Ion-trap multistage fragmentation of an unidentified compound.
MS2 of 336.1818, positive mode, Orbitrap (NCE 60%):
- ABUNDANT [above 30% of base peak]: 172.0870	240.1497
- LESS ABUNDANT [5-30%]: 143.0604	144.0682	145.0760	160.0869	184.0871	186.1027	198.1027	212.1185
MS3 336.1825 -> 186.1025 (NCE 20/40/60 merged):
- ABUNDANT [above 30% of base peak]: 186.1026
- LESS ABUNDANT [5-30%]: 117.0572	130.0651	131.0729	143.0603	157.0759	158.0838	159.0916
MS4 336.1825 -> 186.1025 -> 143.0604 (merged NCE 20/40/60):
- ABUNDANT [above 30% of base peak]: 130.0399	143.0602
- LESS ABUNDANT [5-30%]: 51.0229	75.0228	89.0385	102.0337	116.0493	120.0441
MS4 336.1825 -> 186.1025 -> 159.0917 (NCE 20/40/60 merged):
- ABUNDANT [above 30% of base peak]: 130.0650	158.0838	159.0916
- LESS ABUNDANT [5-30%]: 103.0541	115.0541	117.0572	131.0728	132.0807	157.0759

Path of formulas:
C19H22N5O+ -(C8H10N2O)-> C11H12N3+ -(C2H5N)-> C9H7N2+
C19H22N5O+ -(C8H10N2O)-> C11H12N3+ -(CHN)-> C10H11N2+
ADDUCT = [M+H]+
FORMULA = C19H21N5O
SMILES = Cc1nnc(N2CCC(COc3cnccn3)CC2)c2ccccc12
NAME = 1-methyl-4-{4-[(pyrazin-2-yloxy)methyl]piperidin-1-yl}phthalazine
